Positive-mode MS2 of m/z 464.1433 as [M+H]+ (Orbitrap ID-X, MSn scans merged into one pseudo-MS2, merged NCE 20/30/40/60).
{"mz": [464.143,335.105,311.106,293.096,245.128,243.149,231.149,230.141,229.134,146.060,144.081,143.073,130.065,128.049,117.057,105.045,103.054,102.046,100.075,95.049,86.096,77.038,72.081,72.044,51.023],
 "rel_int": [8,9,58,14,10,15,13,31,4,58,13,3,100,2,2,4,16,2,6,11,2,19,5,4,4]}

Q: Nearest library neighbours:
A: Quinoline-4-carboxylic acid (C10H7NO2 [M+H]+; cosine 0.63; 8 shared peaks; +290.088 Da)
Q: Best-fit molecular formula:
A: C22H23F2N3O4S
Q: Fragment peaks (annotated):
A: 293.096 C14H17N2O3S+, 231.149 C14H19N2O+, 230.141 C14H18N2O+, 130.065 C9H8N+, 77.038 C6H5+
Q: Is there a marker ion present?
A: 77.038 = phenyl
Q: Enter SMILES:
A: CCN(CC)C(=O)Cn1cc(S(=O)(=O)CC(=O)Nc2ccc(F)cc2F)c2ccccc21
